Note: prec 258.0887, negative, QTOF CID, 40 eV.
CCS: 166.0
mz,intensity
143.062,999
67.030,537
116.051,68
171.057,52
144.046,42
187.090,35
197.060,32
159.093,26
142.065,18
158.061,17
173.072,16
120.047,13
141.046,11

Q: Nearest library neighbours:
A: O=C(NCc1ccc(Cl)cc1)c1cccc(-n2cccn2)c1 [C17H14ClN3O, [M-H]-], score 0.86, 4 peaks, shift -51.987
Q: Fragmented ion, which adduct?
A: [M-H]-
Q: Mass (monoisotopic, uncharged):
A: 259.0957
Q: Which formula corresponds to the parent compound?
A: C13H13N3O3
Q: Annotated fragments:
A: 171.057 C10H7N2O-, 144.046 C9H6NO-, 143.062 C9H7N2-, 116.051 C8H6N-, 67.030 C3H3N2-
Q: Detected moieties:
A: carboxylic acid; amide; benzene ring; pyrazole
Q: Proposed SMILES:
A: c1ccnn1-c1cccc(C(=O)NC(C)C(=O)O)c1
